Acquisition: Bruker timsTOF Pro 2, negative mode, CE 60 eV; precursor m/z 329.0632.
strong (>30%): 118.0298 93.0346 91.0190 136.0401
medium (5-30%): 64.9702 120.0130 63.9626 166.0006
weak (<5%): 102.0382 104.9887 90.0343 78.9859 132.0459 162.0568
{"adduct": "[M-H]-", "formula": "C13H18N2O4S2", "name": "2-hydroxy-N-[2-(thiomorpholine-4-sulfonyl)ethyl]benzamide", "smiles": "c1(O)ccccc1C(=O)NCCS(=O)(=O)N1CCSCC1"}
